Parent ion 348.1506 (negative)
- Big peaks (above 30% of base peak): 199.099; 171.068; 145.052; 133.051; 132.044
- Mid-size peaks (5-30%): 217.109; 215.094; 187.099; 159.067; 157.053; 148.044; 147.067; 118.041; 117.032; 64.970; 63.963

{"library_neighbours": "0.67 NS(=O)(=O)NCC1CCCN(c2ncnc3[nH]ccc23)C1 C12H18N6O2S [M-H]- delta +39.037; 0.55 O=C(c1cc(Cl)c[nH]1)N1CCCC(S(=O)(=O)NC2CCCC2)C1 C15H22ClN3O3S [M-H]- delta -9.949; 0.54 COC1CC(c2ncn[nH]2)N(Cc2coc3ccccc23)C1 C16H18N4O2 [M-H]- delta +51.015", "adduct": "[M-H]-", "candidate_formulas": "C13H24FN5O3S (-1.5 ppm), C10H22F3N5O5 (+1.6 ppm), C16H23N5O2S (+1.8 ppm); 54 CHNOPSFCl formulas within 10 ppm", "formula": "C16H23N5O2S", "smiles": "O=S(=O)(NC1CCCC1)C1CCCN(c2nccc3nc[nH]c23)C1", "instrument": "Bruker timsTOF Pro 2", "collision_energy": "60 eV", "ccs": "177.5"}
